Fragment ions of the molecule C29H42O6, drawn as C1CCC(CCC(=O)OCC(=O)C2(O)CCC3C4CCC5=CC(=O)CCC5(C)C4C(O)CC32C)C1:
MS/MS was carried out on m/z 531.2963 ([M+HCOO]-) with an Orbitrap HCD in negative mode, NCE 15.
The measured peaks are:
(141.0913,1000) C8H13O2-
(44.9977,276) CHO2-
(485.2896,108) C29H41O6-
(531.2953,46)
(455.2779,22) C28H39O5-
(331.1890,21) C20H27O4-
